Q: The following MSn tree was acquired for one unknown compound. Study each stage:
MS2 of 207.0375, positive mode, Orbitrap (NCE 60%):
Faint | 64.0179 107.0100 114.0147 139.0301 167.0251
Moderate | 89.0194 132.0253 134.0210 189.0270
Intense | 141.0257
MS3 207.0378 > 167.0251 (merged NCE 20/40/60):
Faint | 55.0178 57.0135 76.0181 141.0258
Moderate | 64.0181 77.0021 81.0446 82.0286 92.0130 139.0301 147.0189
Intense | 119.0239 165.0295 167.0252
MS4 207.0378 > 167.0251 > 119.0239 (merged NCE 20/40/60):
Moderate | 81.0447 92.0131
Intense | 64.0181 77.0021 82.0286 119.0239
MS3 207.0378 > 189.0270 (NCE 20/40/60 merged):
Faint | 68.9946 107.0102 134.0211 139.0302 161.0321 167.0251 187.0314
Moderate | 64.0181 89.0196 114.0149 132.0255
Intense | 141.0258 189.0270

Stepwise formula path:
C7H6F3N2O2+ -(F2H2)-> C7H4FN2O2+ -(CHFO)-> C6H3N2O+
C7H6F3N2O2+ -(H2O)-> C7H4F3N2O+
adduct: [M+H]+
formula: C7H5F3N2O2
name: 2-AMINO-4-(TRIFLUOROMETHYL)NICOTINIC ACID
smiles: Nc1nccc(C(F)(F)F)c1C(=O)O
